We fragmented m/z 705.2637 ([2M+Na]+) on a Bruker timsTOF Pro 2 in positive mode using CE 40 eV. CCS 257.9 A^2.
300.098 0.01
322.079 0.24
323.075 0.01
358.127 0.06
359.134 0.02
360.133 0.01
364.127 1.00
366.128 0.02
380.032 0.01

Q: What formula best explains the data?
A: C18H19N3O4
Q: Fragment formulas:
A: 364.127 C18H19N3NaO4+
Q: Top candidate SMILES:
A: O(C)c1ccc(-c2noc(-c3ncccc3OC(C)C)n2)cc1OC
